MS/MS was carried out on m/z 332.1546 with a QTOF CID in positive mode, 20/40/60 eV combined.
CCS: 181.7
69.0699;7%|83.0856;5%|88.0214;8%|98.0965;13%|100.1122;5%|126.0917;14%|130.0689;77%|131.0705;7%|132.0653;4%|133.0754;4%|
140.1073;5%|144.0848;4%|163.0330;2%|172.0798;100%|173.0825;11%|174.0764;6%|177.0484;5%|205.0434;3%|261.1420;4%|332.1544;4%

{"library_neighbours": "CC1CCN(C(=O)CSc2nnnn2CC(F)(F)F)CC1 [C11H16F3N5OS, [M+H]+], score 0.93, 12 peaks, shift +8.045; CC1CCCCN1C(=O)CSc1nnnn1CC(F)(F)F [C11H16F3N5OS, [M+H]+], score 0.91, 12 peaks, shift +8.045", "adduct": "[M+H]+", "neutral_mass": "331.1467", "candidate_formulas": "C11H25NO10 (-1.6 ppm), C16H21N5OS (+1.9 ppm), C12H21N5O6 (-5.6 ppm), C11H27FN3O3PS (-6.5 ppm); 42 CHNOPSFCl formulas within 10 ppm", "formula": "C16H21N5OS", "precursor_ion": "C16H22N5OS+", "fragments": "172.0798 C8H14NOS+; 130.0689 C6H12NS+; 126.0917 C7H12NO+", "smiles": "Cc1cccc(-n2nnnc2SCC(=O)N2CCC(C)CC2)c1", "name": "2-{[1-(3-methylphenyl)-1H-1,2,3,4-tetrazol-5-yl]sulfanyl}-1-(4-methylpiperidin-1-yl)ethan-1-one"}
